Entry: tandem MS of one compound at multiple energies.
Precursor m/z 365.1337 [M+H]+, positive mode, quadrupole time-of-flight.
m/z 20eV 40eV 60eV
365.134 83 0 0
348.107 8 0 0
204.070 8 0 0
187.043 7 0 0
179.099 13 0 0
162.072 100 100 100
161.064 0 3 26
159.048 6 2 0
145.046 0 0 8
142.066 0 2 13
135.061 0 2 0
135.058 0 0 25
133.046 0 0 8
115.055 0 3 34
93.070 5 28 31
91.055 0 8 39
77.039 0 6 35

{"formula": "C18H21FN2O3S", "smiles": "O=C(NCCc1c[nH]c2cc(F)ccc12)C1CC12CCS(=O)(=O)CC2"}
